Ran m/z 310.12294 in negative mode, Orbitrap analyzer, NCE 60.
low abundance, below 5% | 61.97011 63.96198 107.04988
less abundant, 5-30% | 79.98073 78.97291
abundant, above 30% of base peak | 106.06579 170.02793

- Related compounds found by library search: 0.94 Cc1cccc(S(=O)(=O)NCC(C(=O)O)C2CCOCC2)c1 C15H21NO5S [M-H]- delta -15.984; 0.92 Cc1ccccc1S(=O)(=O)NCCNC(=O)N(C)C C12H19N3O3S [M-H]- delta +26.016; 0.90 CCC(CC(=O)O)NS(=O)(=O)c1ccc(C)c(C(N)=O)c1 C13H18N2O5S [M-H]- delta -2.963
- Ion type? [M-H]-
- Exact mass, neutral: 311.1304
- Elemental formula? C14H21N3O3S
- Putative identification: tolazamide
- Structure, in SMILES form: Cc1ccc(S(=O)(=O)NC(=O)NN2CCCCCC2)cc1
